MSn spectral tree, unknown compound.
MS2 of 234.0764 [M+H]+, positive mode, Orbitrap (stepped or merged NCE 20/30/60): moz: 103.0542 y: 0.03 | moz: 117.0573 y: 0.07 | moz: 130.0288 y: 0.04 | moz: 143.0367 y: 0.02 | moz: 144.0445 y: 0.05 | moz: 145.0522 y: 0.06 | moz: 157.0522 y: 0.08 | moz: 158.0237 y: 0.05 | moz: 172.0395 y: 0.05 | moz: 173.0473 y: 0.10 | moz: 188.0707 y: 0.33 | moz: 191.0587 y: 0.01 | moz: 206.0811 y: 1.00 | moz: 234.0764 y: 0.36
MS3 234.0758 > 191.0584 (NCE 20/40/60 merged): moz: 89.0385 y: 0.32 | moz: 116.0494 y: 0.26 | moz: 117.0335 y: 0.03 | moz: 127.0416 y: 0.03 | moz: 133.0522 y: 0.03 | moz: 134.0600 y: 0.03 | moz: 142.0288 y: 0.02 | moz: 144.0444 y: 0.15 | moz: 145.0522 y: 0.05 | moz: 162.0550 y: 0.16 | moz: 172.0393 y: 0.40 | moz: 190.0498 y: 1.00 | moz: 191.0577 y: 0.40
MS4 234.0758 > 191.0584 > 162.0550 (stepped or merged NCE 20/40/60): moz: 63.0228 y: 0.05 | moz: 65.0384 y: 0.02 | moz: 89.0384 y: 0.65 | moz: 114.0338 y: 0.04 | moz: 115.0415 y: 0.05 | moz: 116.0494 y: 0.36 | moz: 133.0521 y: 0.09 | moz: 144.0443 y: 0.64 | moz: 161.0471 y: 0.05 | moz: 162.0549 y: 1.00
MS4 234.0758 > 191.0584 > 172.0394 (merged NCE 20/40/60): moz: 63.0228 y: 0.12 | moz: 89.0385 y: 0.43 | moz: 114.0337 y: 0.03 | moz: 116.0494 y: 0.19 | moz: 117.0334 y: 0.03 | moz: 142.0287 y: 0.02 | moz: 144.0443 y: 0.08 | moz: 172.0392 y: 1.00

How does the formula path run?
C12H12NO4+ -(C2H3O)-> C10H9NO3+ -(CHO)-> C9H8NO2+
C12H12NO4+ -(C2H3O)-> C10H9NO3+ -(H3O)-> C10H6NO2+
Q: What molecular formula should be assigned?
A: C12H11NO4
Q: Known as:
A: 6,7-Dimethoxyquinoline-2-carboxylic acid
Q: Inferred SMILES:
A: COc1cc2ccc(C(=O)O)nc2cc1OC
